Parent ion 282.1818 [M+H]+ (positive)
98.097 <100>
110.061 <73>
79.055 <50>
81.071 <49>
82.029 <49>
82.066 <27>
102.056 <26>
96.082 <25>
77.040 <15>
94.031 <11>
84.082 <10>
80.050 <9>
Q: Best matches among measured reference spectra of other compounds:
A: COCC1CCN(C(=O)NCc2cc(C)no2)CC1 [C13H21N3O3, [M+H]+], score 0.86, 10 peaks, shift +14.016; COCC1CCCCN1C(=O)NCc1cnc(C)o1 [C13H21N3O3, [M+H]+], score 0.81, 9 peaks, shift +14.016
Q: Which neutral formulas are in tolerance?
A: C11H24FN3O4 (-2.0 ppm), C14H23N3O3 (+2.1 ppm), C14H23F4N (-7.6 ppm), C14H26ClF2N (+8.3 ppm); 11 CHNOPSFCl formulas within 10 ppm
Q: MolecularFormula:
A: C14H23N3O3
Q: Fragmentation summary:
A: 110.061 C6H8NO+, 98.097 C6H12N+, 96.082 C6H10N+, 82.066 C5H8N+, 82.029 C4H4NO+, 81.071 C6H9+, 79.055 C6H7+, 77.040 C6H5+
Q: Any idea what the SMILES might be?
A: C1CC(OC)CCCN1C(=O)NCCc1cc(C)no1
Q: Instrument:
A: Bruker timsTOF Pro 2
Q: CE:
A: 60 eV
Q: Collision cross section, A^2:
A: 162.3
